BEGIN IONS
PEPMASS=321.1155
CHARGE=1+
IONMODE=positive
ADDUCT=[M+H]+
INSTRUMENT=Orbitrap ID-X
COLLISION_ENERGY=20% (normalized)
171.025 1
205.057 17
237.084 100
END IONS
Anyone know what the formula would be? C15H14F2N4O2
Structure, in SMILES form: COC1CC(c2nnc(C)o2)N(c2c(F)cc(C#N)cc2F)C1
